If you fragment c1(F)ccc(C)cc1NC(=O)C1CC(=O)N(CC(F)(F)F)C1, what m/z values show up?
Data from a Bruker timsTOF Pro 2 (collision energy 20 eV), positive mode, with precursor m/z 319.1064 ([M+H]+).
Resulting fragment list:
112.037   28 "C3H5F3N+"; 125.064   3 "C7H8FN+"; 126.072   52 "C7H9FN+"; 166.048   30 "C6H7F3NO+"; 180.082   2 "C10H11FNO+"; 194.043   10 "C7H7F3NO2+"; 208.078   100 "C11H11FNO2+"; 319.107   26 "C14H15F4N2O2+"
